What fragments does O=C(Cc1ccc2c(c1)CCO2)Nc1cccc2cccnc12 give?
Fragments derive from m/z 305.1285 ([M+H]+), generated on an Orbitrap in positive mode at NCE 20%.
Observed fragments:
133.065 32
145.076 100
287.118 21
305.129 65
